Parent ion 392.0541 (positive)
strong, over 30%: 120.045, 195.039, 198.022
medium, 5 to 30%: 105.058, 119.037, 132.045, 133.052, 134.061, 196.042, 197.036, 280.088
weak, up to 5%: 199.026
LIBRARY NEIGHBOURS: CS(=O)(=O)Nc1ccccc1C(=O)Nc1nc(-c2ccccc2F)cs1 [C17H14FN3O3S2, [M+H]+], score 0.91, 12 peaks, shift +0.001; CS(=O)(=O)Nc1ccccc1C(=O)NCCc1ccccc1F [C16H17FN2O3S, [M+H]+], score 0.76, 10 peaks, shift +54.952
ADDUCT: [M+H]+
CANDIDATE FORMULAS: C17H14FN3O3S2 (+1.9 ppm), C17H9ClF3N5O (+5.2 ppm), C9H17ClF3NO10 (-6.4 ppm), C10H15F2N3O9S (-7.4 ppm); 191 CHNOPSFCl formulas within 10 ppm
FORMULA: C17H14FN3O3S2
PRECURSOR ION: C17H15FN3O3S2+
FRAGMENTS: 198.022 C8H8NO3S+; 195.039 C9H8FN2S+; 120.045 C7H6NO+; 119.037 C7H5NO+
SMILES: CS(=O)(=O)Nc1ccccc1C(=O)Nc1nc(-c2cccc(F)c2)cs1
INSTRUMENT: Bruker timsTOF Pro 2
COLLISION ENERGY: 40 eV
CCS: 185.8
